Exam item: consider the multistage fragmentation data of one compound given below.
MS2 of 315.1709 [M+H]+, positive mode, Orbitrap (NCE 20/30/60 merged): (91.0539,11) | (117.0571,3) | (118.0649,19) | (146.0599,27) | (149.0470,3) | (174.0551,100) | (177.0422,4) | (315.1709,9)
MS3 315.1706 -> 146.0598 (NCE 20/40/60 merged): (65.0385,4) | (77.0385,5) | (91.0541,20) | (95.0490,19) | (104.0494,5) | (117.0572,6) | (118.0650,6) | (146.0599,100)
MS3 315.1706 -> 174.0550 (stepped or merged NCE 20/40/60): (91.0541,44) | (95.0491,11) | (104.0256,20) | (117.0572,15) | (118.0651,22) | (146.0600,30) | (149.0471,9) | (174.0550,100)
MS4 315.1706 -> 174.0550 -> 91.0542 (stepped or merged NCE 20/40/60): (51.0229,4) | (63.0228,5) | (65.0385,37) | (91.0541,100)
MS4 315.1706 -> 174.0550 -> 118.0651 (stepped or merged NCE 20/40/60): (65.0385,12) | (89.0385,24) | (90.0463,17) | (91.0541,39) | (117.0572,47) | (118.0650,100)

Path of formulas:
C18H23N2O3+ -(C9H15NO2)-> C9H8NO+
C18H23N2O3+ -(C8H15NO)-> C10H8NO2+ -(C3HNO2)-> C7H7+
C18H23N2O3+ -(C8H15NO)-> C10H8NO2+ -(C2O2)-> C8H8N+
1. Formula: C18H22N2O3
2. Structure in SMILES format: COc1c(C(=O)N2CCOCC2CC2CC2)[nH]c2ccccc12
